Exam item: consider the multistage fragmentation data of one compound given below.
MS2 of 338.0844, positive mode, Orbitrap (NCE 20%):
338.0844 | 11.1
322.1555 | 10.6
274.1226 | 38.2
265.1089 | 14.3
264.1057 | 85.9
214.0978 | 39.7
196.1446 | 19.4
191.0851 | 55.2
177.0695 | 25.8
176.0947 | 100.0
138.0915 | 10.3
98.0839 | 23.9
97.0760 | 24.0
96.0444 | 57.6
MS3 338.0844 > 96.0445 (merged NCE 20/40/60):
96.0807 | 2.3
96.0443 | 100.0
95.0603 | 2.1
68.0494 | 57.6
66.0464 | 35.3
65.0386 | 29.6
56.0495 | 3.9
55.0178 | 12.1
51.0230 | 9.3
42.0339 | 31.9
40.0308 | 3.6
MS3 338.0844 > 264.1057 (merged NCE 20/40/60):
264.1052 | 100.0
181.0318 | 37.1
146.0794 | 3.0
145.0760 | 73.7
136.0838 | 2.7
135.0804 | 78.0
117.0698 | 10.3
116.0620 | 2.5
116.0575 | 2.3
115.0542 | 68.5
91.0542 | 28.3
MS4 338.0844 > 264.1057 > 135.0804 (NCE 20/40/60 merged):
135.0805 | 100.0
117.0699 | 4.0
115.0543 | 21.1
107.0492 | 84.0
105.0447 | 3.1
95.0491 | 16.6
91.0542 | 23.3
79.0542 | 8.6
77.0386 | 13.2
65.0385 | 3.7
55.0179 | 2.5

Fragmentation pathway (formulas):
C11H20N3O5S2+ -(C6H14N2O4S2)-> C5H6NO+
In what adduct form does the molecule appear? [M+H]+
Best-fit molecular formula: C11H19N3O5S2
Structural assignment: S(C)(=O)(=O)N1CCN(S(=O)(=O)Cc2cc(C)no2)CC1C
